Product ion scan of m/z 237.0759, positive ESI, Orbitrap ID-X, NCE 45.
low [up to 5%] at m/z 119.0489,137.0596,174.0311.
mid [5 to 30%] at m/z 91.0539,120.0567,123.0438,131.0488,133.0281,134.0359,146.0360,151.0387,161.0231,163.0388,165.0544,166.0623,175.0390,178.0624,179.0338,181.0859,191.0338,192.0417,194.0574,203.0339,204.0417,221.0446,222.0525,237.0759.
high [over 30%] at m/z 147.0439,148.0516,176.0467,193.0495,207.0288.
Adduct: [M+H]+
Candidate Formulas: C12H12O5 (+0.6 ppm), C10H14F2O2S (+1.6 ppm), C13H16S2 (-3.0 ppm), C7H13ClN4O3 (+4.3 ppm); 6 CHNOPSFCl formulas within 5 ppm
Formula: C12H12O5
Precursor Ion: C12H13O5+
Class: Phenylpropanoids and polyketides > Coumarins and derivatives
Np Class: Shikimates and Phenylpropanoids; Coumarins
Name: Dimethylfraxetin
Smiles: COc1cc2ccc(=O)oc2c(OC)c1OC
Reported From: Zanthoxylum ailanthoides, Zanthoxylum nitidum and others
